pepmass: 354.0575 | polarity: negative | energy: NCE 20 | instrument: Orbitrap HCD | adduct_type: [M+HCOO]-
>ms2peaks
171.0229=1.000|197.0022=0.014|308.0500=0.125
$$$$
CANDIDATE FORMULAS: C15H16ClNO2S (+0.9 ppm), C11H17FNO4PS (-2.3 ppm), C13H12FN3O3S (+3.1 ppm), C11H14F3N3S2 (+3.8 ppm); 31 CHNOPSFCl formulas within 5 ppm
FORMULA: C13H12FN3O3S
PRECURSOR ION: C14H13FN3O5S-
NEUTRAL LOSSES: CH2O2 (formic acid from the adduct) to 308.0500
GROUPS: sulfonamide; urea; benzene ring; aryl fluoride
SMILES: NS(=O)(=O)c1ccc(NC(=O)Nc2ccc(F)cc2)cc1
